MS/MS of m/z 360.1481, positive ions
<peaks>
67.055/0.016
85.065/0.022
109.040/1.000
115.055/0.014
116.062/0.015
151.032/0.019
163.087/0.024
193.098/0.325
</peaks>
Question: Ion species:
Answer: [M+H]+
Question: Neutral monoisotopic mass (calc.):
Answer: 359.1401
Question: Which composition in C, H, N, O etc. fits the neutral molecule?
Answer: C19H22ClN3O2
Question: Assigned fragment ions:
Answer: 193.098 C10H13N2O2+; 109.040 C5H5N2O+
Question: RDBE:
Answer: 10
Question: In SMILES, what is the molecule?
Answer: Cc1c(C(=O)NC2CC2c2cccc(Cl)c2)cnn1C1CCOCC1
Question: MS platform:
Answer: Bruker timsTOF Pro 2
Question: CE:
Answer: 40 eV
Question: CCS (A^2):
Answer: 197.9
